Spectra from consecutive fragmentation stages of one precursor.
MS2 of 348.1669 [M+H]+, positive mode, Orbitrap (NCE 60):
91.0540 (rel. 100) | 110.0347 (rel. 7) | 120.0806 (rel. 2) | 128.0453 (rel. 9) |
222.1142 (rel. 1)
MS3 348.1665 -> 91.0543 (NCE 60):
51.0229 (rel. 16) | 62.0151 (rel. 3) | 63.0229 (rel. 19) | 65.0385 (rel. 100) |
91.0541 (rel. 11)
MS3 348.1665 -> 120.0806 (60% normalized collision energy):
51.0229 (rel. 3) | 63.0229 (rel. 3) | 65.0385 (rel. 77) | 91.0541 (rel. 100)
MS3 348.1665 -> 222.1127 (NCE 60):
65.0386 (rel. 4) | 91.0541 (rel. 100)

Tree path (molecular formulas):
C16H22N5O4+ -(C9H15N5O4)-> C7H7+
C16H22N5O4+ -(C8H12N4O4)-> C8H10N+
C16H22N5O4+ -(C4H6N4O)-> C12H16NO3+
{"formula": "C16H21N5O4", "smiles": "NC(=O)c1ncn(C2OC(CNCc3ccccc3)C(O)C2O)c1N"}
